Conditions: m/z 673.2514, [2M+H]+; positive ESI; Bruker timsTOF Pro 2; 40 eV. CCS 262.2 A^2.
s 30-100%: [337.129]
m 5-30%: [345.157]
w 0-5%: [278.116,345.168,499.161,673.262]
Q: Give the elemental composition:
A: C18H16N4O3
Q: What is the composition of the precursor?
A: C36H33N8O6+
Q: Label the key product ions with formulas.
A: 337.129 C18H17N4O3+
